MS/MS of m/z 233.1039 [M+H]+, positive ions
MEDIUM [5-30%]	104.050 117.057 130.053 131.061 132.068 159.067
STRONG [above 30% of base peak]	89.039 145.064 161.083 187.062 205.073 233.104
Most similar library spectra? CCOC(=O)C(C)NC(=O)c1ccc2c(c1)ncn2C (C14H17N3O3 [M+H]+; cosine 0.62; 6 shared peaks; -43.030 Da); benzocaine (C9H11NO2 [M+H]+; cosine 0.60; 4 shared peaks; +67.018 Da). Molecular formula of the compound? C11H12N4O2. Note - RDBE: 8. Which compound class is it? Organoheterocyclic compounds > Diazanaphthalenes > Benzodiazines. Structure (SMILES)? CCOC(=O)NNc1nncc2ccccc12. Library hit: todralazine. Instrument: Orbitrap ID-X. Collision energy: NCE 20/45/60 merged.
